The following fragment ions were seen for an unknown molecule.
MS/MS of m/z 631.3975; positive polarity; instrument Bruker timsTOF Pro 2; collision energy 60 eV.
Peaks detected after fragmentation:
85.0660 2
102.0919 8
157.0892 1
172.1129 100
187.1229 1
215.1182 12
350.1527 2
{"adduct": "[2M+H]+", "neutral_mass": "315.1947", "formula": "C18H25N3O2", "smiles": "Cc1ccc2c(CCNC(=O)NC3CCOCC3)cn(C)c2c1"}
